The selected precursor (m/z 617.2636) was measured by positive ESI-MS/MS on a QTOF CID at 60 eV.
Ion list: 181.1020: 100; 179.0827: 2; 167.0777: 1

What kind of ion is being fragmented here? [2M+H]+
Give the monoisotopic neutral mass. 308.1273
Give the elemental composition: C17H16N4O2
Calculated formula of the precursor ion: C34H33N8O4+
Report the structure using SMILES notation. Cc1cccc(-c2ccc(CNC(=O)c3nc(=O)[nH][nH]3)cc2)c1
Record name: N-({3'-methyl-[1,1'-biphenyl]-4-yl}methyl)-5-oxo-2,5-dihydro-1H-1,2,4-triazole-3-carboxamide
